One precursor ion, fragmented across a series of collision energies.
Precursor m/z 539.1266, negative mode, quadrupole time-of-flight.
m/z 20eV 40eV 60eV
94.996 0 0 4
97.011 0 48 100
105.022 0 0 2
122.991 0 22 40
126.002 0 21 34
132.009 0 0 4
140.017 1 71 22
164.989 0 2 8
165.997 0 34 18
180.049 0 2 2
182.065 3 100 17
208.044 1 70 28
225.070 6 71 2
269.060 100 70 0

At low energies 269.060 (C11H13N2O4S-) dominates the spectrum; 97.011 (C5H5S-) does so at high energies.
Which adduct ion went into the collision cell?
[2M-H]-
Which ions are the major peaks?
269.060 C11H13N2O4S-; 225.070 C10H13N2O2S-; 208.044 C10H10NO2S-; 182.065 C9H12NOS-; 165.997 C7H4NO2S-; 140.017 C6H6NOS-; 126.002 C5H4NOS-; 122.991 C6H3OS-
Empirical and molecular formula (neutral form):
C11H14N2O4S
Structure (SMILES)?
CCCN(CC(=O)O)C(=O)c1ccc(C(N)=O)s1
Name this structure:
2-[1-(5-carbamoylthiophen-2-yl)-N-propylformamido]acetic acid
